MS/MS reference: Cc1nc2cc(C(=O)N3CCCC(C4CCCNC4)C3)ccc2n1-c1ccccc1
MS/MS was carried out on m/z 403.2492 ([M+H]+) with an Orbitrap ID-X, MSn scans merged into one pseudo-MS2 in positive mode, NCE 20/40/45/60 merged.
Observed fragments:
77.039/0.07,95.049/0.11,96.044/0.03,104.049/0.13,115.054/0.03,139.054/0.12,140.049/0.15,166.065/0.31,167.073/0.27,192.068/0.03,206.084/0.03,207.092/0.06,225.102/0.08,235.087/1.00,235.098/0.21,403.249/0.22.
